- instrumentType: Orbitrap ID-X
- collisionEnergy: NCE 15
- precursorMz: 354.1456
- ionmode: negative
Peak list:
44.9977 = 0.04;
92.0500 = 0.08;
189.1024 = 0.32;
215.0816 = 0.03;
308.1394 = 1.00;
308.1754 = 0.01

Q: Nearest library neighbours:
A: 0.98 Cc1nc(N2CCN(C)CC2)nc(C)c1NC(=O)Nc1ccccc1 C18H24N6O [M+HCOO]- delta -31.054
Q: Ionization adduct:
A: [M+HCOO]-
Q: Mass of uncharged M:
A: 309.1477
Q: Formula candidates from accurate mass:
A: C10H20F5N3O2 (-0.6 ppm), C18H19N3O2 (-1.1 ppm), C10H21ClFN7O (-2.0 ppm), C13H19F4N3O (+3.1 ppm); 14 CHNOPSFCl formulas within 5 ppm
Q: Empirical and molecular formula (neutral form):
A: C18H19N3O2
Q: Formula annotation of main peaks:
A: 308.1394 C18H18N3O2-, 92.0500 C6H6N-
Q: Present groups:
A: lactam, urea, benzene ring
Q: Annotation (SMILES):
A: Cc1ccc(NC(=O)Nc2ccccc2)cc1N1CCCC1=O
